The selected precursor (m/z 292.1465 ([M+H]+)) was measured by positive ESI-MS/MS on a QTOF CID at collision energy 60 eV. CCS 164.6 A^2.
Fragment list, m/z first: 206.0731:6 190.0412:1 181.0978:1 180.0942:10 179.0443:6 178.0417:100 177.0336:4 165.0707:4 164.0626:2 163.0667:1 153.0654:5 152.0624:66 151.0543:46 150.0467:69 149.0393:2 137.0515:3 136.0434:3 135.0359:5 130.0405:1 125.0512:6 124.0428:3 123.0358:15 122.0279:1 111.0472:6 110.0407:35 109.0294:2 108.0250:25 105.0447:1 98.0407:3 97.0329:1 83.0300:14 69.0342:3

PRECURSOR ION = C15H19FN3O2+
FRAGMENTS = 178.0417 C8H5FN3O+; 152.0624 C7H7FN3+; 150.0467 C7H5FN3+
FORMULA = C15H18FN3O2
SMILES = CCn1c(NC(=O)C2CCOC2C)nc2cc(F)ccc21
